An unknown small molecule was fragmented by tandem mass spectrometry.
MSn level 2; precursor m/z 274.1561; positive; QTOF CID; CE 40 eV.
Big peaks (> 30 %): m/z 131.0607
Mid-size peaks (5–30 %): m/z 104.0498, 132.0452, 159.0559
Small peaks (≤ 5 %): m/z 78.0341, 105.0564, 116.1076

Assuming [M+H]+, what neutral mass results? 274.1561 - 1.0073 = 273.1488 Da.
Formula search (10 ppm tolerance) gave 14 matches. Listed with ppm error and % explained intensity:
C8H19N9S +1.5 ppm, 15%
C15H19N3O2 +4.0 ppm, 98%
C10H20ClN7 +7.1 ppm, 14%
C10H17F2N7 -9.2 ppm, 15%
C8H16FN9O +9.7 ppm, 23%
Record: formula C15H19N3O2; mass accuracy +4.0 ppm; RDBE 8; chosen by fragment support.
So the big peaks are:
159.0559 C9H7N2O+, loss of C6H13NO
131.0607 C8H7N2+, loss of C7H13NO2
104.0498 C7H6N+, loss of C8H14N2O2
78.0341 C5H4N+, loss of C10H16N2O2
Substructures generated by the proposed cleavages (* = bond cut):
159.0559 *C(=O)Cc1cnn2ccccc12
131.0607 *Cc1cnn2ccccc12
Candidate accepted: CC1CN(C(=O)Cc2cnn3ccccc23)CCCO1, C15H19N3O2.
